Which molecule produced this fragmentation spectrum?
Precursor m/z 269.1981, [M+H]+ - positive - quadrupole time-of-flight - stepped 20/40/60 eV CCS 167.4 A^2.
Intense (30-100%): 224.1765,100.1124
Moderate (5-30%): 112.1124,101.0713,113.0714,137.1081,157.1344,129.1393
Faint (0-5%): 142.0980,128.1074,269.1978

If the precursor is [M+H]+, then M = 269.1981 - 1.0073 = 268.1908 Da.
Against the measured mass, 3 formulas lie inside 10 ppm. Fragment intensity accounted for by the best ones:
C10H25FN4O3 -0.9 ppm, 26%
C13H24N4O2 +3.3 ppm, 100%
C8H25ClN8 +6.5 ppm, 26%
Only C13H24N4O2 explains m/z 224.1765, assigning it to C12H22N3O+; C8H25ClN8 does not.
Of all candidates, C13H24N4O2 explains the product ions best (+3.3 ppm, RDBE 4).
Subformula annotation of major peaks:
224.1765 C12H22N3O+, loss of formamide (or NH3 + CO) (CH3NO)
157.1344 C8H17N2O+, loss of C5H8N2O
137.1081 C8H13N2+, loss of C5H12N2O2
129.1393 C7H17N2+, loss of C6H8N2O2
113.0714 C5H9N2O+, loss of C8H16N2O
112.1124 C7H14N+, loss of C6H11N3O2
101.0713 C4H9N2O+, loss of C9H16N2O
100.1124 C6H14N+, loss of C7H11N3O2
Assign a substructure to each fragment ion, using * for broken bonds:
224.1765 *C(C)(CC(C)C)NCc1nnc(C(C)C)o1
157.1344 *CNC(C)(CC(C)C)C(N)=O
113.0714 *c1nnc(C(C)C)o1
112.1124 *CNC(*)(C)CC(C)C
Answer: 2,4-dimethyl-2-({[5-(propan-2-yl)-1,3,4-oxadiazol-2-yl]methyl}amino)pentanamide; C13H24N4O2; o1c(CNC(C)(CC(C)C)C(N)=O)nnc1C(C)C
